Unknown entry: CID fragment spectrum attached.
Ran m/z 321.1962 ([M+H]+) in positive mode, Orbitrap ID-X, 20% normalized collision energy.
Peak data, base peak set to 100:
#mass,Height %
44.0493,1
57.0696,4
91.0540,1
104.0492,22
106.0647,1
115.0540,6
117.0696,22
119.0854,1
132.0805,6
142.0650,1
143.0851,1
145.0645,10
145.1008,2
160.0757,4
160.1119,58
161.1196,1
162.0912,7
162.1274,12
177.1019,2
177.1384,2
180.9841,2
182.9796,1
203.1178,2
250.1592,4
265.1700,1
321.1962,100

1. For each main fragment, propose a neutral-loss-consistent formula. 162.1274 C11H16N+, 160.1119 C11H14N+, 145.0645 C10H9O+, 117.0696 C9H9+, 104.0492 C7H6N+
2. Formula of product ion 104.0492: C7H6N+
3. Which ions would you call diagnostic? 57.0696 = butyl cation
4. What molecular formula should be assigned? C21H24N2O
5. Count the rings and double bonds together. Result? 11
6. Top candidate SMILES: CC(C)CC(=NNC(=O)C1CC1c1ccccc1)c1ccccc1
